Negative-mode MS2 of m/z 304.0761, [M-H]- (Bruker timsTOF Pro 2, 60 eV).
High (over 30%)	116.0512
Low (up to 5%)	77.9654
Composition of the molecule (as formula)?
C14H15N3O3S
Annotate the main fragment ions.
116.0512 C8H6N-
Translate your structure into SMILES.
CC(C)c1cc(NS(=O)(=O)Cc2ccc(C#N)cc2)no1
